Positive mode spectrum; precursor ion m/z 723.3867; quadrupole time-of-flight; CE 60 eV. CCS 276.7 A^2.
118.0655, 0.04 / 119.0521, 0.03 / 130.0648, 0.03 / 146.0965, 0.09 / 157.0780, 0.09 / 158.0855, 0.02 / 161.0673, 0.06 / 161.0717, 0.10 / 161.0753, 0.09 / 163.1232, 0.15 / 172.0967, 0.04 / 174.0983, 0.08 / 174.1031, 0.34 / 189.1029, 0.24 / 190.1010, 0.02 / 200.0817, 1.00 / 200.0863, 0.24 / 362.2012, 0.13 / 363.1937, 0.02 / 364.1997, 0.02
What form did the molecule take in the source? [2M+H]+. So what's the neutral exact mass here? 361.1903. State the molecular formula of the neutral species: C21H23N5O. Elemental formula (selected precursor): C42H47N10O2+. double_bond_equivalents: 13. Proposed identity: N-(5-methyl-1-phenyl-1H-pyrazol-4-yl)-3-(phenylamino)pyrrolidine-1-carboxamide. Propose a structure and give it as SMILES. Cc1c(NC(=O)N2CCC(Nc3ccccc3)C2)cnn1-c1ccccc1.
